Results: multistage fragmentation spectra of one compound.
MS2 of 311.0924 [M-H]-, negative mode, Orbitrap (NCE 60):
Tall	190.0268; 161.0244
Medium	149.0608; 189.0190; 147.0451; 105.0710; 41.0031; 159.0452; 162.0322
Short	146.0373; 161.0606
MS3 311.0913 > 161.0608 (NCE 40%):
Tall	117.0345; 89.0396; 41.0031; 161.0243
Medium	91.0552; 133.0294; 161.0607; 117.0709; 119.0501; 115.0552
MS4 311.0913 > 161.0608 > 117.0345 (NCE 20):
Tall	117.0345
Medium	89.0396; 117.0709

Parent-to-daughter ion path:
C18H15O5- -(C8H6O3)-> C10H9O2- -(C2H4O)-> C8H5O-
{"formula": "C18H16O5", "class": "Benzenoids > Phenols > Methoxyphenols", "smiles": "COc1ccc(C2=CC(=O)OC2Cc2ccc(O)cc2)c(O)c1", "name": "Puerol B"}
